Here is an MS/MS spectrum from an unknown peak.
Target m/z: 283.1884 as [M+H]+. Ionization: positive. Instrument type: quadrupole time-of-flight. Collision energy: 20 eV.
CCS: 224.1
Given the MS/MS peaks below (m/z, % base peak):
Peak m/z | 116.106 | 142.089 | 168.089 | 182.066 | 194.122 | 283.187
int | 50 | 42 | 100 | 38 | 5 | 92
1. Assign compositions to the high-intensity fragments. 182.066 C6H8N5O2+, 168.089 C6H10N5O+, 116.106 C6H14NO+
2. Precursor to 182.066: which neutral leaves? C6H15N
3. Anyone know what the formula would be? C12H22N6O2
4. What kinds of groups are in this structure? alcohol; aniline nitrogen; urea; piperidine
5. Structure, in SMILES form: C1(C)CCC(O)CN1C(=O)NCc1nnc(N(C)C)[nH]1
